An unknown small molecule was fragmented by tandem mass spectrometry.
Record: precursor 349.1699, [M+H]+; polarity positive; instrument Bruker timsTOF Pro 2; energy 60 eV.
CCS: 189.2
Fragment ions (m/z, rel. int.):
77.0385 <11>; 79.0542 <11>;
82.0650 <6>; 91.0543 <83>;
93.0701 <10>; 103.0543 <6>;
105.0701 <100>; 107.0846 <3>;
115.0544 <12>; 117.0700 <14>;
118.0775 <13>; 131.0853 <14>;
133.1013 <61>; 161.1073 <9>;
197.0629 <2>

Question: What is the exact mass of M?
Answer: 348.1620
Question: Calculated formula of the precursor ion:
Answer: C17H25N4O2S+
Question: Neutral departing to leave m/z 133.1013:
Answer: C7H12N4O2S
Question: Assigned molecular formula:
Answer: C17H24N4O2S
Question: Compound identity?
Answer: 1-(4-tert-butylbenzenesulfonyl)-3-(1H-1,2,4-triazol-1-yl)piperidine
Question: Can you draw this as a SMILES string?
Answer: CC(C)(C)c1ccc(S(=O)(=O)N2CCCC(n3cncn3)C2)cc1
